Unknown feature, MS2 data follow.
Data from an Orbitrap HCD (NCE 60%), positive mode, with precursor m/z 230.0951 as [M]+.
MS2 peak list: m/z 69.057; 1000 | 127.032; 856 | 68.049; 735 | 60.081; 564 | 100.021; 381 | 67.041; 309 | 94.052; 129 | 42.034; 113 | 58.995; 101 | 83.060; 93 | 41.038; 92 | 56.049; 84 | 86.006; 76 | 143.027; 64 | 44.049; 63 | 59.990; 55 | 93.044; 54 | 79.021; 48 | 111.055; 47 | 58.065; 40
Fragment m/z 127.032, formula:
C5H7N2S+
From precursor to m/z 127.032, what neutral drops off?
C4H9NO2
State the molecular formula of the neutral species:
C9H16N3O2S+
Metabolite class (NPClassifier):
Alkaloids / Histidine alkaloids
Moieties:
carboxylic acid, quaternary ammonium, imidazole
SMILES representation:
C[N+](C)(C)C(Cc1c[nH]c(=S)[nH]1)C(=O)O
Substance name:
trimethyl-[(2S)-1-oxidanyl-1-oxidanylidene-3-(2-sulfanylidene-1,3-dihydroimidazol-4-yl)propan-2-yl]azanium
